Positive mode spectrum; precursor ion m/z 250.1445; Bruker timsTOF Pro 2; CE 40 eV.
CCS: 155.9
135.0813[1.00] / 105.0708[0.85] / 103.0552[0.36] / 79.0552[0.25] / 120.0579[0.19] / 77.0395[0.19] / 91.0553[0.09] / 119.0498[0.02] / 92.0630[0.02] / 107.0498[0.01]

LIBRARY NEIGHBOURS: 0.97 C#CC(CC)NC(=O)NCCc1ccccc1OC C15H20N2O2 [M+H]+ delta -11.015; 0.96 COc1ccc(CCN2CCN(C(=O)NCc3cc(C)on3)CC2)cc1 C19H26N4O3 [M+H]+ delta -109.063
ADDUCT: [M+H]+
FORMULA: C14H19NO3
DIAGNOSTIC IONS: 91.0553 = benzyl/tropylium; 77.0395 = phenyl
RDBE: 6
SMILES: O(C)c1ccc(CCN2CCCC2C(=O)O)cc1
